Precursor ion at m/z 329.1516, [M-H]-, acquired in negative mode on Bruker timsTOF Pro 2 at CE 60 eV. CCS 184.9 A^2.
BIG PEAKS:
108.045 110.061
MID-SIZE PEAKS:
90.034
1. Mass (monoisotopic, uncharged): 330.1580
2. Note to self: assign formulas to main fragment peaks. 110.061 C6H8NO-, 108.045 C6H6NO-, 90.034 C6H4N-
3. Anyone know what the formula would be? C18H22N2O4
4. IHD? 9
5. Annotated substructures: carboxylic acid, amide, nitrile, benzene ring
6. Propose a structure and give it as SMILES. Cc1cccc(CC(CNC(=O)C2(C#N)CCOCC2)C(=O)O)c1
